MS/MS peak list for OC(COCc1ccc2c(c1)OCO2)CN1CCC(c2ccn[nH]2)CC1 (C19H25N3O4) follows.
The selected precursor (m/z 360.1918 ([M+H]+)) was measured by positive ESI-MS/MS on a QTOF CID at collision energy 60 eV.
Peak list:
dominant (>30%): 135.045 [C8H7O2+] | intermediate (5-30%): 105.034 [C7H5O+], 79.055 [C6H7+], 77.040 [C6H5+]
